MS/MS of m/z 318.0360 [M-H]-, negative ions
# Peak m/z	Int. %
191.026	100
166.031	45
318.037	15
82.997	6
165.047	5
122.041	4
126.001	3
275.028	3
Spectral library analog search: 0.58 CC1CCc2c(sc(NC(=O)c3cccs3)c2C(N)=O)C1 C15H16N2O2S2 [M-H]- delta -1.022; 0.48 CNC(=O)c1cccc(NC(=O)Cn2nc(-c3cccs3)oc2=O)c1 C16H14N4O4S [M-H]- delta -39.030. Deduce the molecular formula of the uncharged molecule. C14H10FN3O3S. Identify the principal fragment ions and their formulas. 191.026 C9H4FN2O2-; 165.047 C8H6FN2O-; 122.041 C7H5FN-; 82.997 C4H3S-. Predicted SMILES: n1c(-c2cccs2)oc(=O)n1C(C(N)=O)c1ccc(F)cc1. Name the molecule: 2-(4-fluorophenyl)-2-[2-oxo-5-(thiophen-2-yl)-2,3-dihydro-1,3,4-oxadiazol-3-yl]acetamide. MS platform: Bruker timsTOF Pro 2. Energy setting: 20 eV. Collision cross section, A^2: 169.0.
